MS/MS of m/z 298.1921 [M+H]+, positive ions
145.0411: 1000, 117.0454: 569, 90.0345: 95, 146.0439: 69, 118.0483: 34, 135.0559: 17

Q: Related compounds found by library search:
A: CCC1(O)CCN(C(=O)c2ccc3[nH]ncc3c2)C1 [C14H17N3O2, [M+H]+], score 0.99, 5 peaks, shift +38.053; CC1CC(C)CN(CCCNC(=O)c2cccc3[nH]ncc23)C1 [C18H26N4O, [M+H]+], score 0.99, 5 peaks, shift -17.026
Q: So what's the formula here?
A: C18H23N3O
Q: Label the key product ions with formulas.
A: 145.0411 C8H5N2O+, 117.0454 C7H5N2+, 90.0345 C6H4N+
Q: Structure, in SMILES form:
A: O=C(c1cccc2[nH]ncc12)N(CC1CCCCC1)C1CC1
Q: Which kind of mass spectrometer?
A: Bruker timsTOF Pro 2
Q: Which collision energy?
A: 40 eV
Q: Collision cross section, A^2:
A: 173.7
